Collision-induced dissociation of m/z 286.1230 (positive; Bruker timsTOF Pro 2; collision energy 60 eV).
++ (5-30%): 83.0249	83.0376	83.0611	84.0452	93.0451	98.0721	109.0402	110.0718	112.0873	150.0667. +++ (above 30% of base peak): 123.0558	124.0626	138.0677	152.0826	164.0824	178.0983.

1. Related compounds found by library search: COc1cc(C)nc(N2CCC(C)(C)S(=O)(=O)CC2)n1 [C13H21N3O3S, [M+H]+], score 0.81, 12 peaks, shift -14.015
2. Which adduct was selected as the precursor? [M+H]+
3. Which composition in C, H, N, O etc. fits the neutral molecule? C12H19N3O3S
4. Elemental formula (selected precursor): C12H20N3O3S+
5. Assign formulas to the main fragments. 152.0826 C7H10N3O+; 124.0626 C6H8N2O+; 123.0558 C6H7N2O+
6. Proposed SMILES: COc1cc(C)nc(N2CCS(=O)(=O)CC(C)C2)n1
